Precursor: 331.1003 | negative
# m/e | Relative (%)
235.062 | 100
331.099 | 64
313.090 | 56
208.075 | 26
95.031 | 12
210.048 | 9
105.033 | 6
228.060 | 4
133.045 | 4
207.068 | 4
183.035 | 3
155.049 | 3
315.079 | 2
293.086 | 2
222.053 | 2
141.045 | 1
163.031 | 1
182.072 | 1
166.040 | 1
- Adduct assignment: [M-H]-
- Exact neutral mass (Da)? 332.1073
- Possible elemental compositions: C19H13FN4O (+0.7 ppm), C12H26Cl2N2O2S (-4.9 ppm), C9H17ClN10S (+8.7 ppm), C13H26ClFO2S2 (+8.7 ppm), C14H20O9 (-9.5 ppm); 77 CHNOPSFCl formulas within 10 ppm
- Which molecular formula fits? C19H13FN4O
- Annotated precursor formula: C19H12FN4O-
- Fragment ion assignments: 313.090 C19H10FN4-; 235.062 C13H7N4O-; 95.031 C6H4F-
- Observed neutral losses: H2O (water) to 313.090
- Putative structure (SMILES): O=C(Nc1c(-c2ccccc2)nc2ncccn12)c1ccc(F)cc1
- Name: 4-fluoro-N-{2-phenylimidazo[1,2-a]pyrimidin-3-yl}benzamide
- Instrument: Bruker timsTOF Pro 2
- Collision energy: 40 eV
- Collision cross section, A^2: 177.7
